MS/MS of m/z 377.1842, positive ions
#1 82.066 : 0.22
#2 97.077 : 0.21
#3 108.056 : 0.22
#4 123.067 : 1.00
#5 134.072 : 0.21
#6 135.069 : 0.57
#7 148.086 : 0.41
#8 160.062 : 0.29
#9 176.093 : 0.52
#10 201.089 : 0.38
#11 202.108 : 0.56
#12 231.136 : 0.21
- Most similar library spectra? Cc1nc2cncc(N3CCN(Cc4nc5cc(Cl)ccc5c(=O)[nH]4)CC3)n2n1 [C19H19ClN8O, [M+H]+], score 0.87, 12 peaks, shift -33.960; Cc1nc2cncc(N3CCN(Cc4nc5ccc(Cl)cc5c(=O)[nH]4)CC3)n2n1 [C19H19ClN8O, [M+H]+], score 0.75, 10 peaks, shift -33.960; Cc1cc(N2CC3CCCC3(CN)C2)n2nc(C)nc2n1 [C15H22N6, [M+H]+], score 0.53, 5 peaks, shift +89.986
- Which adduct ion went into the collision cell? [M+H]+
- State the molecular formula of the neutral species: C19H20N8O
- Top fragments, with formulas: 202.108 C10H12N5+; 201.089 C9H9N6+; 176.093 C8H10N5+; 160.062 C7H6N5+; 148.086 C8H10N3+; 135.069 C6H7N4+; 97.077 C5H9N2+; 82.066 C5H8N+
- Calc. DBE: 14
- Give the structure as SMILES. Cc1nc2cncc(N3CCN(Cc4nc5ccccc5c(=O)[nH]4)CC3)n2n1
- Compound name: 2-[(4-{2-methyl-[1,2,4]triazolo[1,5-a]pyrazin-5-yl}piperazin-1-yl)methyl]-3,4-dihydroquinazolin-4-one
- Which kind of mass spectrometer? Bruker timsTOF Pro 2
- Collision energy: 60 eV
- CCS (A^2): 193.4
